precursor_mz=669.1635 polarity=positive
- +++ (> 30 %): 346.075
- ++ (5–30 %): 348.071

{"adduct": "[2M+Na]+", "neutral_mass": "323.0859", "formula": "C15H18ClN3OS", "fragments": "346.075 C15H18ClN3NaOS+", "rdbe": "8", "instrument": "Bruker timsTOF Pro 2", "collision_energy": "40 eV", "ccs": "234.2"}
